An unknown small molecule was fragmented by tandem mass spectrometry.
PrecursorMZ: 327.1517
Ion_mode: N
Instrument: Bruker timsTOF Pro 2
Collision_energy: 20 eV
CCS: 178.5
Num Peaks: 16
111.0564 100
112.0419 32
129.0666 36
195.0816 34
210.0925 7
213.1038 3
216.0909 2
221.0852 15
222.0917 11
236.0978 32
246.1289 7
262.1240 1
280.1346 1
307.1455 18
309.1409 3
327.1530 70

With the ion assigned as [M-H]-, the free molecule has mass 327.1517 + 1.0073 = 328.1590.
Formula: C19H21FN2O2, +0.8 ppm, RDBE 10 (one of 40 candidates at 10 ppm).
So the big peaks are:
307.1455 C19H19N2O2-, loss of hydrogen fluoride (FH)
246.1289 C18H16N-, loss of CH4FNO2
236.0978 C12H13FN2O2-, loss of C7H7
222.0917 C15H12NO-, loss of C4H8FNO
221.0852 C15H11NO-, loss of C4H9FNO
129.0666 C5H9N2O2-, loss of C14H11F
112.0419 C5H6NO2-, loss of C14H14FN
111.0564 C5H7N2O-, loss of C14H13FO
Interpreted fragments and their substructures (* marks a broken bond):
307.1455 *c1ccccc1C(Cc1ccccc1)NC(=O)C(C)CC(N)=O
236.0978 *C(NC(=O)C(C)CC(N)=O)c1ccccc1F
222.0917 *C(=O)NC(Cc1ccccc1)c1ccccc1*
221.0852 *C(=O)NC(Cc1ccccc1)c1ccccc1*
We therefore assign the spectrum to CC(CC(N)=O)C(=O)NC(Cc1ccccc1)c1ccccc1F, a compound of formula C19H21FN2O2.
